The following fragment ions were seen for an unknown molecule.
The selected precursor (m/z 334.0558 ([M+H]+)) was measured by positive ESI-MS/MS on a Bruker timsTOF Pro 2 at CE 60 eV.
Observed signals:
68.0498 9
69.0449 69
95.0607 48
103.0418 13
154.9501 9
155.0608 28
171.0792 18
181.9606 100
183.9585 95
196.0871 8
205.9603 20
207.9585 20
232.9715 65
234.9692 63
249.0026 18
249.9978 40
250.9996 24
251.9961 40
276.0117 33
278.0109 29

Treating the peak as [M+H]+ leaves a neutral of 334.0558 - 1.0073 = 333.0485 Da.
Elemental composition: C15H16BrN3O, +2.6 ppm, RDBE 9.
Fragment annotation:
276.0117 C12H11BrN3+, loss of C3H6O
249.9978 C10H9BrN3+, loss of C5H8O
232.9715 C10H6BrN2+, loss of C5H11NO
155.0608 C10H7N2+, loss of C5H10BrNO
68.0498 C4H6N+, loss of C11H11BrN2O
Structural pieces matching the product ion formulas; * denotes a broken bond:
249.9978 *Nc1ccnc(-c2ccc(Br)cc2)n1
232.9715 *c1ccnc(-c2ccc(Br)cc2)n1
155.0608 *c1ccc(-c2nccc(*)n2)cc1
68.0498 *NC1CC(*)C1
Conclusion: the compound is C1C(CO)CC1Nc1ccnc(-c2ccc(Br)cc2)n1, formula C15H16BrN3O.
